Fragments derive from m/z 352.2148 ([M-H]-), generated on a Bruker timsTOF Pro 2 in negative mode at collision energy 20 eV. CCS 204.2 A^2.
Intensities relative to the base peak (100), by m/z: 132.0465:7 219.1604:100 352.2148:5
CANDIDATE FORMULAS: C12H29ClFN9 (+0.6 ppm), C20H27N5O (+1.5 ppm), C12H28FN7O4 (+9.6 ppm); 23 CHNOPSFCl formulas within 10 ppm
FORMULA: C20H27N5O
FRAGMENTS: 219.1604 C12H19N4-, 132.0465 C8H6NO-
SMILES: Cc1cnccc1CC(=O)N1CC(c2nc(C(C)C)n[nH]2)C(C2CC2)C1
